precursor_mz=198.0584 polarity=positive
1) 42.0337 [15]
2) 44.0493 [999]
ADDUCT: [M+H]+
FORMULA: C9H11NO2S
PRECURSOR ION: C9H12NO2S+
FRAGMENTS: 44.0493 C2H6N+
SMILES: CN1CCc2cc(C(=O)O)sc2C1
INSTRUMENT: Orbitrap ID-X
COLLISION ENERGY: 60% (normalized)
